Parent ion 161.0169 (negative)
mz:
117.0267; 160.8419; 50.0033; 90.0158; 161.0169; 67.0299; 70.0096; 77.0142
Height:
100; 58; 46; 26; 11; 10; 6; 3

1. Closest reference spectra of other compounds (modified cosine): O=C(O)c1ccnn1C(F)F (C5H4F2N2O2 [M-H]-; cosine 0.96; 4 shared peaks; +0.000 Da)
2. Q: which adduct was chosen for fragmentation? [M-H]-
3. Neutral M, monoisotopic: 162.0241
4. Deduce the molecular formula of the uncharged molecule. C5H4F2N2O2
5. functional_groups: carboxylic acid; pyrazole
6. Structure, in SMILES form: O=C(O)c1ccn(C(F)F)n1
7. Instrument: Orbitrap ID-X, MSn scans merged into one pseudo-MS2
8. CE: NCE 15/20/40/60 merged
